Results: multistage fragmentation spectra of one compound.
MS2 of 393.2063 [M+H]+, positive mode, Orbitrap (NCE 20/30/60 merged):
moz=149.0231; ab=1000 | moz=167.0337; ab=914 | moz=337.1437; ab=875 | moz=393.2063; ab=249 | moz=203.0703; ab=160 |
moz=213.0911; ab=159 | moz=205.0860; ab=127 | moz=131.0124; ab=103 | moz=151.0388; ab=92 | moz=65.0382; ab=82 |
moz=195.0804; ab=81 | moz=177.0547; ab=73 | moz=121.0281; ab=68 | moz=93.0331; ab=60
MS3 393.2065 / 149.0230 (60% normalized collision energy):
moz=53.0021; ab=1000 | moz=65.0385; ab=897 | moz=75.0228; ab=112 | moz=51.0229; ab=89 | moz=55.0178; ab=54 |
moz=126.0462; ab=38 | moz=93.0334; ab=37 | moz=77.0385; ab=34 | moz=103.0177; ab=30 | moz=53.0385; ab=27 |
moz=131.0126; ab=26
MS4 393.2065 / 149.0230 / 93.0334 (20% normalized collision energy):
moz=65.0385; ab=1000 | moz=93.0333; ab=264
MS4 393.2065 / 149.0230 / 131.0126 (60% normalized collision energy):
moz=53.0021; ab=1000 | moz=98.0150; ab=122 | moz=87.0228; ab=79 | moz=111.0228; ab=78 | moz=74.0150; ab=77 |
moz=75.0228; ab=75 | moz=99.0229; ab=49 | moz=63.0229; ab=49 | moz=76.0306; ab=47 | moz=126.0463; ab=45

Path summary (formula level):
C25H29O4+, minus C17H24O gives C8H5O3+, minus C2O2 gives C6H5O+
C25H29O4+, minus C17H24O gives C8H5O3+, minus H2O gives C8H3O2+
What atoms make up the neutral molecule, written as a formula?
C25H28O4
Molecule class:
Flavonoids
Best-matching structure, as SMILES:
CC(C)=CCc1cc(C2CC(=O)c3ccc(O)c(CC=C(C)C)c3O2)ccc1O
Compound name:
Glabrol
